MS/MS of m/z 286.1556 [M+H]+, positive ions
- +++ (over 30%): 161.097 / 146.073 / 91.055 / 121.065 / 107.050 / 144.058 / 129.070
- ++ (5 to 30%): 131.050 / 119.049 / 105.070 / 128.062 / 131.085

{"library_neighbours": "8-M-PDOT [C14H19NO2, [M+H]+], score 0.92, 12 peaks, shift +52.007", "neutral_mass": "285.1477", "formula": "C16H19N3O2", "fragments": "161.097 C11H13O+; 146.073 C8H8N3+; 91.055 C7H7+", "diagnostic_ions": "91.055 = benzyl/tropylium", "smiles": "COc1ccc(C2CCCN2c2nc(C3CC3)no2)cc1", "instrument": "Bruker timsTOF Pro 2", "collision_energy": "40 eV", "ccs": "163.3"}
